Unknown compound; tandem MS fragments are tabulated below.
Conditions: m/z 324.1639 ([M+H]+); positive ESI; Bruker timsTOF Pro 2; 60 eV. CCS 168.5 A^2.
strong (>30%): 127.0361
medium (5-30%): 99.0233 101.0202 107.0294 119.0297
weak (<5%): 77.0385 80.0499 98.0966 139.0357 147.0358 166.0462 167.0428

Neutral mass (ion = [M+H]+): 324.1639 - 1.0073 = 323.1566 Da.
Neutral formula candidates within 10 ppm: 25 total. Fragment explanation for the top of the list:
C12H20F3N5O2 -0.9 ppm, 78%
C10H25N7OS2 +1.3 ppm, 81%
C15H19F2N5O +2.7 ppm, 100%
C12H23F2N5OS -7.8 ppm, 80%
C10H22FN7O2S +8.2 ppm, 81%
No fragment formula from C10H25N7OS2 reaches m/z 107.0294, yet C15H19F2N5O explains it as C7H4F+.
C15H19F2N5O accounts for the largest share of fragment intensity and is selected (+2.7 ppm, RDBE 8).
With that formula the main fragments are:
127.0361 C7H5F2+, loss of C8H15N5O
107.0294 C7H4F+, loss of C8H16FN5O
Substructure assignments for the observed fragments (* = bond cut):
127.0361 *Cc1cc(F)ccc1F
Identification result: 1-{1-[(2,5-difluorophenyl)methyl]-1H-1,2,3,4-tetrazol-5-yl}-4-methoxy-3-methylpiperidine (C15H19F2N5O) with SMILES COC1CCN(c2nnnn2Cc2cc(F)ccc2F)CC1C.
